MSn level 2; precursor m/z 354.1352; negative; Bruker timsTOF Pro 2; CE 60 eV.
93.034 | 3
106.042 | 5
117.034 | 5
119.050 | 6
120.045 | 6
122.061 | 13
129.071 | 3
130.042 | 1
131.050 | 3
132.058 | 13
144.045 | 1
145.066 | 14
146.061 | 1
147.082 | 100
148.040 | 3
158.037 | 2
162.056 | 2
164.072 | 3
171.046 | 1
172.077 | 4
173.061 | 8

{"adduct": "[M-H]-", "neutral_mass": "355.1420", "formula": "C20H21NO5", "groups": "carboxylic acid, amide, benzene ring", "smiles": "O=C(O)COc1cccc(CNC(=O)CC2CCOc3ccccc32)c1"}
